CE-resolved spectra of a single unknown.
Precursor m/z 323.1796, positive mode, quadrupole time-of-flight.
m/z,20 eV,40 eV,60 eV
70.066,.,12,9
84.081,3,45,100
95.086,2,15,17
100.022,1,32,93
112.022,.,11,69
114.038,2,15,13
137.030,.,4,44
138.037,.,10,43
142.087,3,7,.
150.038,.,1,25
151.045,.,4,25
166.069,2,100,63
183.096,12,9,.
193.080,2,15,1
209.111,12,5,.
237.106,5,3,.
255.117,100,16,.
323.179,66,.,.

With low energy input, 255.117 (C12H19N2O2S+) is the prominent product ion; with high energy input, 84.081 (C5H10N+) is.
Adduct	[M+H]+
Formula	C17H26N2O2S
Smiles	Cc1csc(C2CCCCN2C(=O)C(C)OC2CCCC2)n1
